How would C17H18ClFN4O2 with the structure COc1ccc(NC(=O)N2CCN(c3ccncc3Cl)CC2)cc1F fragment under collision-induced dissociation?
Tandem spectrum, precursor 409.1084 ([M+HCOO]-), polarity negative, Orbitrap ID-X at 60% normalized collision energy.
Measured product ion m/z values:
44.998:5 91.030:8[C5H3N2-] 127.006:100 152.015:10 196.064:24[C9H11ClN3-]
